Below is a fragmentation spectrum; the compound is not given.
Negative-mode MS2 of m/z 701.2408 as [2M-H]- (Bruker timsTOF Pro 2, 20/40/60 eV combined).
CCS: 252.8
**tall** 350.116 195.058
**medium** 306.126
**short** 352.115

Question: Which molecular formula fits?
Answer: C18H22ClNO4
Question: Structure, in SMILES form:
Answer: CC1(C(=O)O)CCN(C(=O)C2(c3ccc(Cl)cc3)CCOCC2)C1
